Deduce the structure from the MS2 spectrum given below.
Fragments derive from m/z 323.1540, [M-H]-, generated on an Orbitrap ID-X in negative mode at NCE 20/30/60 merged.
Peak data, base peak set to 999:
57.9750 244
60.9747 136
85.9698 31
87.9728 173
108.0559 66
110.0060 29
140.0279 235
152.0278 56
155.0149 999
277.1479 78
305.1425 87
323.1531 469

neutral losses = H2O (water) to 305.1425
formula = C15H24N4O2S
smiles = CC1CCCC(NC(=O)C[S+]([O-])c2n[nH]c(C3CC3)n2)C1C
